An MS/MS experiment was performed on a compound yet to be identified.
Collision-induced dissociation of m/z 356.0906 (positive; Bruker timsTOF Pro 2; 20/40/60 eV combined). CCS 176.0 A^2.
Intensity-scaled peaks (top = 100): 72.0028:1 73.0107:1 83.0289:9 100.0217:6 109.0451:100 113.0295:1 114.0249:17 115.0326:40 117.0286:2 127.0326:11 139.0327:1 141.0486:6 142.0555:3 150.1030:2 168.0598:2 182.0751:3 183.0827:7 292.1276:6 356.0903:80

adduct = [M+H]+
formula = C15H18FN3O2S2
groups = sulfonamide; benzene ring; piperazine; thiazole; aryl fluoride
smiles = Cc1csc(N2CCN(S(=O)(=O)Cc3cccc(F)c3)CC2)n1
